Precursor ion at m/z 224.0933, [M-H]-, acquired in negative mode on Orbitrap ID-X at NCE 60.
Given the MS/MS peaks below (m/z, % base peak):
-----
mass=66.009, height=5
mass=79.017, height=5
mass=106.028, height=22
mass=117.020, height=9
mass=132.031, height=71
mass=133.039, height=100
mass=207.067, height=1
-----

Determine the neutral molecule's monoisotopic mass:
225.1014
Formula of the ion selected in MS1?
C12H10N5-
Predicted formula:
C12H11N5
Number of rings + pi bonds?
10
Molecule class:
Purines and purine derivatives
Translate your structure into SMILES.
c1ccc(CNc2ncnc3nc[nH]c23)cc1
Assigned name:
6-Benzylaminopurine
